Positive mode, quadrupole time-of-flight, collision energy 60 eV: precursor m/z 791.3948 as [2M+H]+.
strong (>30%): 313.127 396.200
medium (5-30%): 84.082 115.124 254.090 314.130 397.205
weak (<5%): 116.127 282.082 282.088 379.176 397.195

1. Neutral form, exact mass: 395.1933
2. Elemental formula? C19H24F3N5O
3. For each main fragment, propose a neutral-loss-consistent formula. 396.200 C19H25F3N5O+, 254.090 C12H11F3N3+, 115.124 C6H15N2+, 84.082 C5H10N+
4. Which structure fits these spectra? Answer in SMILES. Cc1nn(-c2ccc(C(F)(F)F)cn2)c(C)c1CC(=O)N(C)C1CCNCC1
